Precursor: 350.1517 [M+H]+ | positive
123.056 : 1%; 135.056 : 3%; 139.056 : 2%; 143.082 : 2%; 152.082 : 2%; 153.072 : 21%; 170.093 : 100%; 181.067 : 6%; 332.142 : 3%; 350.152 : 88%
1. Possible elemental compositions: C9H22ClF2N7O3 (+1.0 ppm), C17H20FN3O4 (+1.8 ppm), C15H25FNO5P (-2.9 ppm); 62 CHNOPSFCl formulas within 10 ppm
2. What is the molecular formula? C17H20FN3O4
3. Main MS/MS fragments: 332.142 C17H19FN3O3+, 181.067 C10H10FO2+, 153.072 C9H10FO+
4. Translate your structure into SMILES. C1(Oc2cn[nH]c2)COCC1NC(=O)CCc1cccc(OC)c1F
5. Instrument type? Bruker timsTOF Pro 2
6. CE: 20 eV
7. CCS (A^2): 172.8
